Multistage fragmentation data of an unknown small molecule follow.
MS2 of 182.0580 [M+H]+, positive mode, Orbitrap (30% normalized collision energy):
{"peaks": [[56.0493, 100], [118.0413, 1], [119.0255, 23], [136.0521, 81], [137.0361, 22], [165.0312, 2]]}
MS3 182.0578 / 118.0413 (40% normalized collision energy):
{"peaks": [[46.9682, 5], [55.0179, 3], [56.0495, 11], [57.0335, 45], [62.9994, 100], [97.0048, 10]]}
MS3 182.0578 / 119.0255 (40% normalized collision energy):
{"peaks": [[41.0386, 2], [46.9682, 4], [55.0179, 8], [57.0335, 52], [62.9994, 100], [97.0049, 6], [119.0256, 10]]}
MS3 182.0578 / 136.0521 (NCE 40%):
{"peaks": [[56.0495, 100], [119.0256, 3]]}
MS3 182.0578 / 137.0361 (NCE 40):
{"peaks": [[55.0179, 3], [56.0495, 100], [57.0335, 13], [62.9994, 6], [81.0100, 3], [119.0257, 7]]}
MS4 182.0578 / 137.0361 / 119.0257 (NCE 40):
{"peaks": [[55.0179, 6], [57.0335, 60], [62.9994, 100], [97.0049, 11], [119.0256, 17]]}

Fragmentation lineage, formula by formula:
C5H13NO4P+, minus CH4O3 gives C4H9NOP+
C5H13NO4P+, minus CH5NO2 gives C4H8O2P+
C5H13NO4P+, minus CH2O2 gives C4H11NO2P+
C5H13NO4P+, minus CH3NO gives C4H10O3P+, minus H2O gives C4H8O2P+
{"formula": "C5H12NO4P", "np_class": "Amino acids and Peptides; Small peptides", "name": "Phosphinothricin", "smiles": "CP(=O)(O)CCC(N)C(=O)O", "main_genus": "Streptomyces"}
